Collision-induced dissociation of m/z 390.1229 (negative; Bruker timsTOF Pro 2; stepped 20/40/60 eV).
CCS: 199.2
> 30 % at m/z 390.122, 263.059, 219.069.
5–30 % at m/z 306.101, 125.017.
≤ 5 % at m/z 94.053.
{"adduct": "[M-H]-", "candidate_formulas": "C19H22ClN3O4 (+0.7 ppm), C15H15F2N9O2 (-3.8 ppm), C25H17N3O2 (-4.9 ppm), C17H23F2NO5S (+9.4 ppm); 128 CHNOPSFCl formulas within 10 ppm", "formula": "C19H22ClN3O4", "fragments": "306.101 C15H17ClN3O2-; 219.069 C12H12ClN2-; 125.017 C7H6Cl-", "rdbe": "10", "groups": "carboxylic acid, amide, benzene ring, morpholine, pyrazole, aryl chloride", "smiles": "Cc1nn(Cc2ccccc2Cl)c(C)c1C(=O)N1CCOC(CC(=O)O)C1", "name": "2-(4-{1-[(2-chlorophenyl)methyl]-3,5-dimethyl-1H-pyrazole-4-carbonyl}morpholin-2-yl)acetic acid"}
